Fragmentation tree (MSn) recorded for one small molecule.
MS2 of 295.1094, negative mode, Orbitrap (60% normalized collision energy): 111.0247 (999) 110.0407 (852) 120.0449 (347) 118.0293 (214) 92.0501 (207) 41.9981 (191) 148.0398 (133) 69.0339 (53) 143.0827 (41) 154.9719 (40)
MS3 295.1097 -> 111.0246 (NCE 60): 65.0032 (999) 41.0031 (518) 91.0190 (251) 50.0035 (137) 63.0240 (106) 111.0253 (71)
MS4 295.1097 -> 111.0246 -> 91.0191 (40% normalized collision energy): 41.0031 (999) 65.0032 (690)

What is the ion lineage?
C14H16FN2O4- -(C8H12N2O3)-> C6H4FO- -(FH)-> C6H3O-
ADDUCT: [M-H]-
FORMULA: C14H17FN2O4
SMILES: c1ccc(F)c(OCC(=O)N2CCC(O)(C(N)=O)CC2)c1
